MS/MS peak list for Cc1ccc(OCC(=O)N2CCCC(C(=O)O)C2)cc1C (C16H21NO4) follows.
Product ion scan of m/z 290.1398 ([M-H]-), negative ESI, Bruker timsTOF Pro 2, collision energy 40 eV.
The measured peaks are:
strong (>30%): 121.066 [C8H9O-]
medium (5-30%): 128.072 [C6H10NO2-] 120.082 [C8H10N-]
weak (<5%): 119.052 [C8H7O-] 178.087 [C10H12NO2-] 188.145 [C13H18N-]
